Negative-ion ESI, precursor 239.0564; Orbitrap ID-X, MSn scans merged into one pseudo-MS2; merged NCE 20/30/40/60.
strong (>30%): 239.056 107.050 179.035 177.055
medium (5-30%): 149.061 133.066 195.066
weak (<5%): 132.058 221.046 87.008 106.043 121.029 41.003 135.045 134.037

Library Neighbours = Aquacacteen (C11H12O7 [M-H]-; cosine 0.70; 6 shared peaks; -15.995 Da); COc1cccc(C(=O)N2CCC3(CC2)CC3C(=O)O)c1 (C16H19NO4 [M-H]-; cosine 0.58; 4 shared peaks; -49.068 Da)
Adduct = [M-H]-
Neutral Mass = 240.0634
Candidate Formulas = C7H8F4N4O (+1.1 ppm), C11H12O6 (+1.2 ppm), C8H13FO7 (-3.6 ppm), C5H13FN6S2 (+4.0 ppm), C6H13ClN4O4 (+4.8 ppm); 10 CHNOPSFCl formulas within 5 ppm
Formula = C11H12O6
Rdbe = 6
Class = Phenylpropanoids and polyketides / Phenylpropanoic acids
Groups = carboxylic acid; phenol; alcohol; benzene ring
Smiles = O=C(O)CC(O)(Cc1ccc(O)cc1)C(=O)O
Name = Eucomic acid
